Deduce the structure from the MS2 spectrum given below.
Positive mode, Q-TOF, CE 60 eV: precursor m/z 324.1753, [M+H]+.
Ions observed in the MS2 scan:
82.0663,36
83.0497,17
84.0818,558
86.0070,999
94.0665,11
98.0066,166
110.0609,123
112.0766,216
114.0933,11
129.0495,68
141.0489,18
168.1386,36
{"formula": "C16H25N3O2S", "smiles": "C1(C(=O)N(C)Cc2nccs2)CCCN(C(=O)C(C)(C)C)C1"}
